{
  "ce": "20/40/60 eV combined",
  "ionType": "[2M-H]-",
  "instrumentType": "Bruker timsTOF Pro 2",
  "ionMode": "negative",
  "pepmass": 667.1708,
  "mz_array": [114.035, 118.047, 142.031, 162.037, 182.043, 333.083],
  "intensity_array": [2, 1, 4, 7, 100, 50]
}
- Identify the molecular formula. C12H13F3N4O4
- Groups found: carboxylic acid; methoxy; urea; pyrrolidine; pyrimidine; trifluoromethyl
- What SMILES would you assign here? COc1nccc(NC(=O)N2CC(C(=O)O)C(C(F)(F)F)C2)n1
- Which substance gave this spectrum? (3S,4S)-1-[(2-methoxypyrimidin-4-yl)carbamoyl]-4-(trifluoromethyl)pyrrolidine-3-carboxylic acid
